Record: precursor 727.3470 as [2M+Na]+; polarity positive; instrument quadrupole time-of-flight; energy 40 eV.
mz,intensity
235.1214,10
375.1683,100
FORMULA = C21H24N2O3
PRECURSOR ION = C42H48N4NaO6+
SMILES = Cc1ccccc1CN(Cc1ccccn1)C(=O)C1CCC(C(=O)O)C1
NAME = 3-{[(2-methylphenyl)methyl][(pyridin-2-yl)methyl]carbamoyl}cyclopentane-1-carboxylic acid
